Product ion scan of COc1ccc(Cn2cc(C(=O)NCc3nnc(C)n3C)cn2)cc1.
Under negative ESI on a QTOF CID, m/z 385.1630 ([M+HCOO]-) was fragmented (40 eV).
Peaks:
dominant, 30-100% | 187.088 [C11H11N2O-]; 339.158 [C17H19N6O2-]
intermediate, 5-30% | 102.034; 176.057; 191.080; 200.055; 215.085; 217.085 [C9H9N6O-]; 226.062 [C12H8N3O2-]
minor, 0-5% | 93.009 [C4HN2O-]; 96.056 [C4H6N3-]; 106.041 [C5H4N3-]; 172.063; 177.066; 178.071; 242.092 [C13H12N3O2-]
